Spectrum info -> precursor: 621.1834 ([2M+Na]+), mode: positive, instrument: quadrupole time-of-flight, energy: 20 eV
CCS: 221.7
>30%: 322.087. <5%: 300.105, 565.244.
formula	C14H15F2NO4
precursor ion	C28H30F4N2NaO8+
